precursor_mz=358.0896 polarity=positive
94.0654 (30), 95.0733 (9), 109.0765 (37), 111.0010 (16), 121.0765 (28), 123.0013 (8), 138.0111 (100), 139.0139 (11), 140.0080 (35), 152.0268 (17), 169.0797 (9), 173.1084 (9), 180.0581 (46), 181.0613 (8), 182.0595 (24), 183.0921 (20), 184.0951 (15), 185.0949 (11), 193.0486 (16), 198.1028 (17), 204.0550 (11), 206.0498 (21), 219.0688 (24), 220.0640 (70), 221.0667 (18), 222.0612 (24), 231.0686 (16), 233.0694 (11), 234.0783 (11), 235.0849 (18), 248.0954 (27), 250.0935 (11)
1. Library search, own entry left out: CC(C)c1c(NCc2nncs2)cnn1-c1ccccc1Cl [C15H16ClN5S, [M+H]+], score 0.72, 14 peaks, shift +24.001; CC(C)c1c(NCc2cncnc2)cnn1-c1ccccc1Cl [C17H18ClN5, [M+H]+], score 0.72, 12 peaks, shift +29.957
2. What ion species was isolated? [M+H]+
3. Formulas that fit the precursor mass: C17H16ClN5S (+2.3 ppm), C13H16ClN5O5 (-4.7 ppm), C14H16FN3O5S (+8.0 ppm); 109 CHNOPSFCl formulas within 10 ppm
4. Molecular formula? C17H16ClN5S
5. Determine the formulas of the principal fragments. 220.0640 C11H11ClN3+; 109.0765 C6H9N2+; 94.0654 C6H8N+
6. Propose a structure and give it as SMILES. CC(C)c1c(NCc2nc(C#N)cs2)cnn1-c1ccccc1Cl
7. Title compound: 2-({[1-(2-chlorophenyl)-5-(propan-2-yl)-1H-pyrazol-4-yl]amino}methyl)-1,3-thiazole-4-carbonitrile
8. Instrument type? Bruker timsTOF Pro 2
9. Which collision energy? 40 eV
10. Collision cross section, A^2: 182.6
